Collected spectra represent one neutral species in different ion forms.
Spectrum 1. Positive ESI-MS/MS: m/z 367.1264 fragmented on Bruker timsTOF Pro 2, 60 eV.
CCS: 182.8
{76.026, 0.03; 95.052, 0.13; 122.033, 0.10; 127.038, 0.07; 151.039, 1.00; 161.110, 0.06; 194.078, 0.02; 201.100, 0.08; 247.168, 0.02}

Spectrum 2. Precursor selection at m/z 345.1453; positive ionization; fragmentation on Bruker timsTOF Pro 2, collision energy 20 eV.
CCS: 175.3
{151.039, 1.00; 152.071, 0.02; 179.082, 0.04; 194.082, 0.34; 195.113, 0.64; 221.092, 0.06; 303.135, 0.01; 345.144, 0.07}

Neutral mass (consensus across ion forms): 344.1372 from 367.1264 as [M+Na]+, 344.1380 from 345.1453 as [M+H]+
Formula	C18H20N2O5
Fragments	from the [M+Na]+ precursor, 201.100 C10H14N2NaO+, 151.039 C8H7O3+
Smiles	C(COc1cccc(NC(C)=O)c1)NC(=O)c1ccc(OC)cc1O
